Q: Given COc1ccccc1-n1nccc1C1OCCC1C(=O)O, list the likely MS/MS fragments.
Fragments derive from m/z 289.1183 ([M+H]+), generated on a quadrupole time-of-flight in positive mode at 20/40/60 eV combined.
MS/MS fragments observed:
131.0620  0.07
160.0652  0.16
175.0872  0.31
184.0737  0.10
185.0732  0.09
197.0716  0.09
199.0871  0.07
203.0818  0.08
211.0868  0.14
245.1290  0.12
271.1077  0.30
289.1185  1.00
Collision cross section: 159.6
